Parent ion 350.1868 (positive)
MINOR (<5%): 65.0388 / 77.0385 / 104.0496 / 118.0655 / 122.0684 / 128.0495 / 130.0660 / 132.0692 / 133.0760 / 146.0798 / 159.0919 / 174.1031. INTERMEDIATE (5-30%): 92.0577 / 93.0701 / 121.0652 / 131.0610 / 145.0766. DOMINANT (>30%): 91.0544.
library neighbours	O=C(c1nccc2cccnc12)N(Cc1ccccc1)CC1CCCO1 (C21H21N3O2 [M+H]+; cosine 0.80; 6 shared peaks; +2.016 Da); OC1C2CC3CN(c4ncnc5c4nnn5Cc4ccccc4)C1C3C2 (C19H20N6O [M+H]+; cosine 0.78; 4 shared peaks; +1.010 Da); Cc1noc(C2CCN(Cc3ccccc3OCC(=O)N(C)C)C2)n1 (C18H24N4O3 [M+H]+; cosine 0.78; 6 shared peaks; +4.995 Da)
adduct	[M+H]+
candidate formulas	C21H23N3O2 (+1.4 ppm), C18H24FN3O3 (-1.9 ppm), C12H26F3N3O5 (-8.4 ppm); 39 CHNOPSFCl formulas within 10 ppm
formula	C21H23N3O2
fragments	159.0919 C10H11N2+; 145.0766 C9H9N2+; 131.0610 C8H7N2+; 121.0652 C8H9O+; 93.0701 C7H9+; 91.0544 C7H7+; 65.0388 C5H5+
name	2-{4-[2-(2-methoxyphenyl)acetyl]-1,4-diazepan-1-yl}benzonitrile
smiles	c1(N2CCCN(C(=O)Cc3ccccc3OC)CC2)ccccc1C#N
instrument	Bruker timsTOF Pro 2
collision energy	60 eV
ccs	180.3
